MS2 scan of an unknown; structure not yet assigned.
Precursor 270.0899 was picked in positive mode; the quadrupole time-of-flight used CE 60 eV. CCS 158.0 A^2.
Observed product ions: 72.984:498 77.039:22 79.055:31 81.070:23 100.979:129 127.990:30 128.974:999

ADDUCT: [M+H]+
FRAGMENTS: 128.974 C5H2ClO2+, 127.990 C5H3ClNO+, 100.979 C4H2ClO+, 79.055 C6H7+, 72.984 C3H2Cl+
FORMULA: C13H16ClNO3
RDBE: 6
SMILES: O=C(c1ccc(Cl)o1)N1CCOC2CCCCC21
